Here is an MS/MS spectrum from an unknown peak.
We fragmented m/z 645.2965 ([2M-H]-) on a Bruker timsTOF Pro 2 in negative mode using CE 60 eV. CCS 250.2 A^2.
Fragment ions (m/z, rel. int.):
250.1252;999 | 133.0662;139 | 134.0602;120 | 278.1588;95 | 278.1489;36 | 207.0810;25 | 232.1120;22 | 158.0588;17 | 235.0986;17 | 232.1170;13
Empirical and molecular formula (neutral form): C20H21NO3. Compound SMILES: Cc1ccccc1C1(NC(=O)c2cccc(CC(=O)O)c2)CCC1. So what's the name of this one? 2-(3-{[1-(2-methylphenyl)cyclobutyl]carbamoyl}phenyl)acetic acid.
